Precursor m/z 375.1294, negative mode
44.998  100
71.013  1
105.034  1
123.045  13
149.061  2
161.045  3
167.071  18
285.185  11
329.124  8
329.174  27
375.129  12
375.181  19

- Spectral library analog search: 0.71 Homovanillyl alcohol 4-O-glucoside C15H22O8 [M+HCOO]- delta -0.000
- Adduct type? [M+HCOO]-
- From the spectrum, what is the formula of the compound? C15H22O8
- What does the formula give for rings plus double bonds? 5
- Biosynthetic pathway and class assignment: Terpenoids / Monoterpenoids / Iridoids monoterpenoids
- Structure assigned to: Bartsioside
- Which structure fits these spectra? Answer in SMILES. OCC1=CCC2C=COC(OC3OC(CO)C(O)C(O)C3O)C12
- What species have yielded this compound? Scrophularia scorodonia, Cistanche tubulosa, Cistanche phelypaea and 5 more
- MS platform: Orbitrap ID-X
- Collision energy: stepped or merged NCE 15/20/60
